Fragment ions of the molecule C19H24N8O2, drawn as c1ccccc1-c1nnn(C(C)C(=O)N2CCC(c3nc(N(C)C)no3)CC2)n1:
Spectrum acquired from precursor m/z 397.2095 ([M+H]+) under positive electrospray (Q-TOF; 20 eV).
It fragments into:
105.0341 -- 1000, 112.0762 -- 940 [C6H10NO+], 117.0706 -- 70, 124.0875 -- 83 [C6H10N3+], 145.0763 -- 95, 160.0772 -- 244, 168.1025 -- 857, 195.1246 -- 128 [C9H15N4O+], 215.1205 -- 84, 223.1198 -- 198 [C10H15N4O2+], 228.1137 -- 163, 235.1562 -- 285 [C12H19N4O+], 241.1215 -- 80, 251.1508 -- 74 [C12H19N4O2+], 258.1355 -- 81 [C13H16N5O+], 266.1619 -- 227, 271.1449 -- 83, 285.1720 -- 77, 369.2048 -- 179, 397.2104 -- 197 [C19H25N8O2+]
CCS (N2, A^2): 189.4
